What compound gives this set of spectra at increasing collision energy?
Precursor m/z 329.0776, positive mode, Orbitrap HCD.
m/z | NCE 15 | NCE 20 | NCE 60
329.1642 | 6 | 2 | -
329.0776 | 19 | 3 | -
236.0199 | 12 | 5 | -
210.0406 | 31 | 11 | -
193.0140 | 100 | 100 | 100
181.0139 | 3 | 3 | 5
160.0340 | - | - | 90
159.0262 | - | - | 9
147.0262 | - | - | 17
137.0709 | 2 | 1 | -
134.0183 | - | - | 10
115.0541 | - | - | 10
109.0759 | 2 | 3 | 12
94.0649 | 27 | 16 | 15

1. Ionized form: [M+H]+
2. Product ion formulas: 236.0199 C11H10NOS2+; 210.0406 C10H12NS2+; 193.0140 C10H9S2+; 109.0759 C6H9N2+; 94.0649 C6H8N+
3. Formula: C17H16N2OS2
4. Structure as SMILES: s1cccc1-c1ccc(CCNC(=O)Nc2ccccc2)s1
5. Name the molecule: 3-(2-{[2,2'-bithiophene]-5-yl}ethyl)-1-phenylurea
